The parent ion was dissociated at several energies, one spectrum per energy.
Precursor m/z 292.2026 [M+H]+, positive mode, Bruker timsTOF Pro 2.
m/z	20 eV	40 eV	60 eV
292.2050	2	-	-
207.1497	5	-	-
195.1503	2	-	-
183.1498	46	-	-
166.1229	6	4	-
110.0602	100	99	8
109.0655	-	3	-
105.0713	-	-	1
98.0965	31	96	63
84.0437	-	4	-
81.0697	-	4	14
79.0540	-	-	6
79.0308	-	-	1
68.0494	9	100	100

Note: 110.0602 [C6H8NO+] is the top peak at low CE, replaced by 68.0494 [C4H6N+] once the energy is high.
1. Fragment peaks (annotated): 183.1498 C10H19N2O+; 110.0602 C6H8NO+; 98.0965 C6H12N+; 81.0697 C6H9+; 68.0494 C4H6N+
2. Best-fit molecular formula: C16H25N3O2
3. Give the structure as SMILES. Cc1onc(C)c1CNC1(C(=O)NCC=C)CCCCC1
